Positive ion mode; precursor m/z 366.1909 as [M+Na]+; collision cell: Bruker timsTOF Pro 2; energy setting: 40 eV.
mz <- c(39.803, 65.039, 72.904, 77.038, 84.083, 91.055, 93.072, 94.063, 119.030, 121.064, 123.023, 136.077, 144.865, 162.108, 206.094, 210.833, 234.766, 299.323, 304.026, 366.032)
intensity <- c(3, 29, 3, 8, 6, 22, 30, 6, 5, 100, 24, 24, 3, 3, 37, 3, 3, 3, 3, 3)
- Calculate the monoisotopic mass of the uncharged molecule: 343.2008
- What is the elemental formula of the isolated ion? C18H25N5NaO2+
- Note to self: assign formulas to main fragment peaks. 121.064 C8H9O+, 93.072 C7H9+, 91.055 C7H7+, 77.038 C6H5+, 65.039 C5H5+
- Can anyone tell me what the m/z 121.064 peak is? C8H9O+
- Which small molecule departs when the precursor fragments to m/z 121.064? C10H16N5NaO
- Substructure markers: 91.055 = benzyl/tropylium; 77.038 = phenyl
- Formula: C18H25N5O2
- RDB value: 9
- Contained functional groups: methoxy; aniline nitrogen; benzene ring
- Which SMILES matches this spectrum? COc1ccccc1Cn1nnnc1N1CCOCC(C2CCC2)C1
